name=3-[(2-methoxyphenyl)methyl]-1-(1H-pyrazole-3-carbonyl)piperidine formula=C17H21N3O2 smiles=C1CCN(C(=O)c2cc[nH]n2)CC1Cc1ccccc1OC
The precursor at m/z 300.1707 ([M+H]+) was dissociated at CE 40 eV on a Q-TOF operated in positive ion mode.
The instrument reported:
95.0241 100
121.0653 40
91.0545 25
206.1549 22
147.0813 9
93.0701 4
135.0810 3
